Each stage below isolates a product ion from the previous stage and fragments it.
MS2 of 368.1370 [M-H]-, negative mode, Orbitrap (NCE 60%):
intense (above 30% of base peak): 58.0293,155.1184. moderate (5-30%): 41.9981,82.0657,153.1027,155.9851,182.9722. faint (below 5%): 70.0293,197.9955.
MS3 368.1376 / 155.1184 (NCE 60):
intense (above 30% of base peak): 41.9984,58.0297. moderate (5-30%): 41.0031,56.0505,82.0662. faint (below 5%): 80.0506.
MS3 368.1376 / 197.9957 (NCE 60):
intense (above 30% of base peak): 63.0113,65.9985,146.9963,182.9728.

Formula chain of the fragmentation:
C17H23ClN3O4-, minus C9H8ClNO3 gives C8H15N2O-
C17H23ClN3O4-, minus C9H18N2O gives C8H5ClNO3-
Q: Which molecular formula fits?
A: C17H24ClN3O4
Q: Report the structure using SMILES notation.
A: COc1cc(NC(=O)N2CCCC(CNC(C)=O)C2)c(OC)cc1Cl
